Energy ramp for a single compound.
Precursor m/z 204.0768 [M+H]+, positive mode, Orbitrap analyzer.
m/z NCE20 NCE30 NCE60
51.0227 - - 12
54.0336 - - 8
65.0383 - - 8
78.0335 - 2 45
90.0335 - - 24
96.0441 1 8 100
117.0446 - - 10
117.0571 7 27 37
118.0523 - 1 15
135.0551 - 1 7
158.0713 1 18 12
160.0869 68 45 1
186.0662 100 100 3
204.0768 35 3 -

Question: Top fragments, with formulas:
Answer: 186.0662 C10H8N3O+; 160.0869 C9H10N3+; 158.0713 C9H8N3+; 78.0335 C5H4N+
Question: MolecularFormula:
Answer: C10H9N3O2
Question: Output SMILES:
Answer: Cc1cc(C(=O)O)nn1-c1ccccn1
